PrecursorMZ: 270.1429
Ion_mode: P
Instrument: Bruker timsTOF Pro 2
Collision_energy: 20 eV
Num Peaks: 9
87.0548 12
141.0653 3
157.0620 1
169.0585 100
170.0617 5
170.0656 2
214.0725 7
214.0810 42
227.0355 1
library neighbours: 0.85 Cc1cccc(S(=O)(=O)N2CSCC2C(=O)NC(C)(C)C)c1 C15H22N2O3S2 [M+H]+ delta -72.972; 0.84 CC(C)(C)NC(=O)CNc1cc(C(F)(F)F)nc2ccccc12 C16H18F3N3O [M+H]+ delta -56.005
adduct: [M+H]+
formula: C10H18F3N3O2
smiles: CC(C)(C)N(CC(N)=O)CC(=O)NCC(F)(F)F
